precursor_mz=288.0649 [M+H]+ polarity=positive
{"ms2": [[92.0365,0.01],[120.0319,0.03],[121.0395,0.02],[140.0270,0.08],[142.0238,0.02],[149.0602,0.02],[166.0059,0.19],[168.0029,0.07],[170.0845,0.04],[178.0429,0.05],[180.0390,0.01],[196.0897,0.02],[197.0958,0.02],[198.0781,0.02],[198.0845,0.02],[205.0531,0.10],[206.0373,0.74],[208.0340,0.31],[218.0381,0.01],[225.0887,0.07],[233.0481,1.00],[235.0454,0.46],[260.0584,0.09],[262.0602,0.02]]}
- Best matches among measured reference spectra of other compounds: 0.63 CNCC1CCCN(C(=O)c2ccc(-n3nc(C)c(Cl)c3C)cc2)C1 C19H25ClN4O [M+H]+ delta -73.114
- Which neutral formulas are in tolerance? C13H10ClN5O (+0.8 ppm), C12H10N5O2P (+1.4 ppm), C11H14NO6P (+6.1 ppm), C8H12F3N3O3S (+8.6 ppm); 44 CHNOPSFCl formulas within 10 ppm
- Formula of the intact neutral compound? C13H10ClN5O
- What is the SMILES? Cc1cc(Cl)ccc1NC(=O)c1ccc2nnnn2c1
- Instrument: Bruker timsTOF Pro 2
- Which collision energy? 20 eV
- CCS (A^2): 167.8
